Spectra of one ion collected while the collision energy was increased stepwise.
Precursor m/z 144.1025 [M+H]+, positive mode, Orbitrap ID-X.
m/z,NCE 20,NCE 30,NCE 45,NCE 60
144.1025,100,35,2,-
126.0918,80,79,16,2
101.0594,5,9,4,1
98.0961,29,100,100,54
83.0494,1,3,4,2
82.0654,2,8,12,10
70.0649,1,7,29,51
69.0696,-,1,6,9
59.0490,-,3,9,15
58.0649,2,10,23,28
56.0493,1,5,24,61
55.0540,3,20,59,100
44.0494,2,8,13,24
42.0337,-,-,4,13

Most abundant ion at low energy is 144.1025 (C7H14NO2+); at high energy it is 55.0540 (C4H7+).
Question: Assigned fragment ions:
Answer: 126.0918 C7H12NO+, 98.0961 C6H12N+, 82.0654 C5H8N+, 70.0649 C4H8N+, 59.0490 C3H7O+, 58.0649 C3H8N+, 56.0493 C3H6N+, 55.0540 C4H7+
Question: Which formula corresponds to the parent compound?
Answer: C7H13NO2
Question: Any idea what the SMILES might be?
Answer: CC1NCCCC1C(=O)O
